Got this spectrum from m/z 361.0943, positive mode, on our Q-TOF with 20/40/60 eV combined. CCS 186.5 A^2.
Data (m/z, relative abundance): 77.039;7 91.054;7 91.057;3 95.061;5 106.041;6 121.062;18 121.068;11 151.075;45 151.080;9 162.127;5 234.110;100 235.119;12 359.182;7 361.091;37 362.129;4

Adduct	[M+Na]+
Formula	C14H18N4O4S
Name	1-[(2,4-dimethoxyphenyl)methyl]-1-(2-hydroxyethyl)-3-(1,3,4-thiadiazol-2-yl)urea
Smiles	COc1ccc(CN(CCO)C(=O)Nc2nncs2)c(OC)c1
